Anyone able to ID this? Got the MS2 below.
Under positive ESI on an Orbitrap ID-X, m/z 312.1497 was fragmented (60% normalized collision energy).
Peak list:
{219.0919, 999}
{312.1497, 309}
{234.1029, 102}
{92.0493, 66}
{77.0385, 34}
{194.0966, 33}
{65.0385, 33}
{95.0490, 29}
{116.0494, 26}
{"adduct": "[M+H]+", "formula": "C21H17N3", "smiles": "Cc1ccc2nc(-c3ccccc3)nc(-c3ccc(N)cc3)c2c1", "name": "4-(6-methyl-2-phenylquinazolin-4-yl)aniline"}
